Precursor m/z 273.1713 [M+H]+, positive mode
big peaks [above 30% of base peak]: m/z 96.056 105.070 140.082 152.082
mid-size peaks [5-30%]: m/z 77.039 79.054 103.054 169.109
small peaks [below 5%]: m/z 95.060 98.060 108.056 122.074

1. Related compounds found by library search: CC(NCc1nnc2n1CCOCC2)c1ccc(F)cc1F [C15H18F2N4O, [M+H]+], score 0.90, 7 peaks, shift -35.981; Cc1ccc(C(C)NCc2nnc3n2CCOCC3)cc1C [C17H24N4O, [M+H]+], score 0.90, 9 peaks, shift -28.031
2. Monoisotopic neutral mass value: 272.1637
3. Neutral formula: C15H20N4O
4. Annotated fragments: 169.109 C7H13N4O+; 152.082 C7H10N3O+; 140.082 C6H10N3O+; 105.070 C8H9+; 103.054 C8H7+; 96.056 C4H6N3+; 79.054 C6H7+; 77.039 C6H5+
5. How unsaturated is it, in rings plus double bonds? 8
6. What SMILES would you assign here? CC(NCc1nnc2n1CCOCC2)c1ccccc1
7. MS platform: Bruker timsTOF Pro 2
8. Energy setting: 40 eV
9. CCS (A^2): 159.4
